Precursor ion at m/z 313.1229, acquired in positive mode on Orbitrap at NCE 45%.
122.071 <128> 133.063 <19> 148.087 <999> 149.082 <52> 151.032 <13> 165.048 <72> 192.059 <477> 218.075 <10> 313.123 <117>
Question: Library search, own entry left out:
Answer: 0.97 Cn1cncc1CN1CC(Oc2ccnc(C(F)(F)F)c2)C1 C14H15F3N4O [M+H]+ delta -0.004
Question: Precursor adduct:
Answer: [M+H]+
Question: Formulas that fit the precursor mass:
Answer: C15H16N6S (-0.3 ppm), C9H15F3N6O3 (-0.5 ppm), C12H25O5PS (-1.3 ppm), C14H20F4OS (-4.7 ppm); 26 CHNOPSFCl formulas within 5 ppm
Question: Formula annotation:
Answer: C15H16N6S
Question: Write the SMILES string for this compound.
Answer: c1nc(N2CCN(c3ncccn3)CC2)c2scc(C)c2n1
